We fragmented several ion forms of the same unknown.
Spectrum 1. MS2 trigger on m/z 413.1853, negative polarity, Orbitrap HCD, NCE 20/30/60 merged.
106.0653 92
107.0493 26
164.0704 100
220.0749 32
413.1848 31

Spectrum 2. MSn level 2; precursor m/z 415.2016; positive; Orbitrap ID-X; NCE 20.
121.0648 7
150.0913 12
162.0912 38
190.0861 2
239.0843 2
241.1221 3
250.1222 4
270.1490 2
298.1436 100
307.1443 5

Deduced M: 414.1926 from 413.1853 as [M-H]-, 414.1943 from 415.2016 as [M+H]+.
Which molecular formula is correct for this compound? C26H26N2O3
Q: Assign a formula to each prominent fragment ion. from the [M-H]- precursor, 220.0749 C15H10NO-; 164.0704 C9H10NO2-; 107.0493 C7H7O-; 106.0653 C7H8N-
Candidate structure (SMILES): COc1ccc(C(CNC(=O)COc2cccc(C)c2)c2c[nH]c3ccccc23)cc1
